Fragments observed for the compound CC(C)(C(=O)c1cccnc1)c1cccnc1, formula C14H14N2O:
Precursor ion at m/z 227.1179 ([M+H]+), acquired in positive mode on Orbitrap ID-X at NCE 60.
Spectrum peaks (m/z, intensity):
# Ion m/z	norm. int.
79.0412	14.1
93.0569	6.3
106.0647	80.1
120.0803	100.0
121.0881	24.9
